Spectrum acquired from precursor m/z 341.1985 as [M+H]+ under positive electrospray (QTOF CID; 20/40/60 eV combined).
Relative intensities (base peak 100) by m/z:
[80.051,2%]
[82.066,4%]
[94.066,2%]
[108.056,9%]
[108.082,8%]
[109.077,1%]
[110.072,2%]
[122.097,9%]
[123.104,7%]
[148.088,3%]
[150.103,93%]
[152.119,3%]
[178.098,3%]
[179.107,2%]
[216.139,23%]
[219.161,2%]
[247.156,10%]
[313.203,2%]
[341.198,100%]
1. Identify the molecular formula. C19H24N4O2
2. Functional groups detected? lactam; tertiary amine; benzene ring; pyrrolidine; pyrazole
3. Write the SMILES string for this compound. Cn1cc(N2CCCC(N3CCC(Oc4ccccc4)C3)C2=O)cn1
4. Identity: 1-(1-methyl-1H-pyrazol-4-yl)-3-(3-phenoxypyrrolidin-1-yl)piperidin-2-one
